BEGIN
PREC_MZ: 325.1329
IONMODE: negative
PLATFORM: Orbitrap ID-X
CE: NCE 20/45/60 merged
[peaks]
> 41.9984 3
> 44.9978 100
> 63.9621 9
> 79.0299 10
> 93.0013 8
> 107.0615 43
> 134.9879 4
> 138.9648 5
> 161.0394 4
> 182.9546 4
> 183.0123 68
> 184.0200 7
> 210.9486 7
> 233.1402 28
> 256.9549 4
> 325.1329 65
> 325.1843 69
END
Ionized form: [M-H]-
Anyone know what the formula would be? C14H22N4O3S
Please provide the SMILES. CCc1ncncc1C(=O)NC1CCN(S(=O)(=O)CC)CC1
